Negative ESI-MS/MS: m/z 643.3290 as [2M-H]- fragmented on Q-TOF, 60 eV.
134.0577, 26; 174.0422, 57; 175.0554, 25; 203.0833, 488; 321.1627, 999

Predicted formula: C20H22N2O2. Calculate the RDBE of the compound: 11. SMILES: Cc1ccccc1C1CC(N(C(=O)c2cncc(O)c2)C2CC2)C1.
